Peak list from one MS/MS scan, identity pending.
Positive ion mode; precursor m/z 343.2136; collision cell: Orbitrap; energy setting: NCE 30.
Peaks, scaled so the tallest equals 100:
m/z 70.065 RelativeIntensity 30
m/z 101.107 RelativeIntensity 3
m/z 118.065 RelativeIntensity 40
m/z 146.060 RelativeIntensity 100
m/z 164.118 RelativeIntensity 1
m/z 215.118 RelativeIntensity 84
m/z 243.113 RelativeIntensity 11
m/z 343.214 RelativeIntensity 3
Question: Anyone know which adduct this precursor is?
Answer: [M+H]+
Question: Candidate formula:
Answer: C19H26N4O2
Question: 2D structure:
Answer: CN1CCN(C(=O)C2CCCN2C(=O)C2CC2c2ccncc2)CC1
